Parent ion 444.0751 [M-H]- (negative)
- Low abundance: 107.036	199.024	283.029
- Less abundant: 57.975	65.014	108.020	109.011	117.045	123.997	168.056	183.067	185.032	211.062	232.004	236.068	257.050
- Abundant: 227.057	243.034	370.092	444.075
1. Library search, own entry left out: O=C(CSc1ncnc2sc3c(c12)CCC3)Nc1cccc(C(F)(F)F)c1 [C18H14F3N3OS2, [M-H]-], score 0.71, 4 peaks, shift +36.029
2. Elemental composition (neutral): C20H14F3N5O2S
3. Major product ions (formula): 283.029 C13H7N4O2S-, 257.050 C12H9N4OS-, 243.034 C11H7N4OS-, 107.036 C4H3N4-, 57.975 CNS-
4. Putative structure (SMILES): O=C(CSc1nc2[nH]ncc2c(=O)n1-c1ccccc1)Nc1cccc(C(F)(F)F)c1
5. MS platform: Orbitrap ID-X
6. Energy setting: NCE 20/30/60 merged
